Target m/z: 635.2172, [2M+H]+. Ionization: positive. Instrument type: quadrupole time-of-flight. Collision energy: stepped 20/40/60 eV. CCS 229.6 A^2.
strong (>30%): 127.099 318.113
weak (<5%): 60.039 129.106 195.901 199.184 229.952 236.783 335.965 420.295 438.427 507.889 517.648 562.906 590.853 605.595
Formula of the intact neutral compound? C15H16ClN5O. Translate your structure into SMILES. CC(NC(=O)Cc1c[nH]c2cc(Cl)ccc12)c1nncn1C.
